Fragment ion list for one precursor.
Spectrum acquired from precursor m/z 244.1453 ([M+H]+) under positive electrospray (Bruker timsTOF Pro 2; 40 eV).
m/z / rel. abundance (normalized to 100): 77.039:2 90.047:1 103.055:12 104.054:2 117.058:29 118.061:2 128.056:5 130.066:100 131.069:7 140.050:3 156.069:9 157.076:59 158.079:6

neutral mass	243.1372
precursor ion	C14H18N3O+
fragments	157.076 C10H9N2+; 156.069 C10H8N2+; 130.066 C9H8N+; 117.058 C8H7N+; 103.055 C8H7+
diagnostic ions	77.039 = phenyl
formula	C14H17N3O
rdbe	8
groups	secondary amine; benzene ring; pyrazole
smiles	c1ccc(-n2cccn2)c(CNC2CCOC2)c1
